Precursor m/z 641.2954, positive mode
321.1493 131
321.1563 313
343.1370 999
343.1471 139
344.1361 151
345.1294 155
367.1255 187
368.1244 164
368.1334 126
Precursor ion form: [2M+H]+
Formula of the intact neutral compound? C16H18F2N4O
Instrument: Bruker timsTOF Pro 2
Energy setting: 20 eV
CCS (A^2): 235.5
